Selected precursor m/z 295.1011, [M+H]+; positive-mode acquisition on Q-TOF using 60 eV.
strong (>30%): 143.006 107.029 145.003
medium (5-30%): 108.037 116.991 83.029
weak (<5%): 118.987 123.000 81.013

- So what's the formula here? C15H16ClFN2O
- Enter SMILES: CN(Cc1c(F)cccc1Cl)C(=O)C1(C#N)CCCC1
